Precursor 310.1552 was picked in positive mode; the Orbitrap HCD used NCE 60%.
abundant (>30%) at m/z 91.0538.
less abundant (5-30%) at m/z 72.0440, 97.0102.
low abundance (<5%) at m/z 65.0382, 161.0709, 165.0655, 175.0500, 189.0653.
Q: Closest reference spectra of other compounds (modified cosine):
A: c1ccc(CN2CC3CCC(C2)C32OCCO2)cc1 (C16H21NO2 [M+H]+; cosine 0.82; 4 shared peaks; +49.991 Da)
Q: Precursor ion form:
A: [M+H]+
Q: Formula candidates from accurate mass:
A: C9H21FN7O2P (+0.3 ppm), C18H19N3O2 (+0.6 ppm), C10H23N5O4S (+2.7 ppm), C16H24NO3P (-4.7 ppm), C13H19F4N3O (+4.8 ppm); 14 CHNOPSFCl formulas within 5 ppm
Q: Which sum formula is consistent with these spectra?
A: C18H19N3O2
Q: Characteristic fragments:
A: 91.0538 = benzyl/tropylium
Q: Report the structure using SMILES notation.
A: Cc1nc2c(O)cc(C(=O)N(C)C)cc2n1Cc1ccccc1
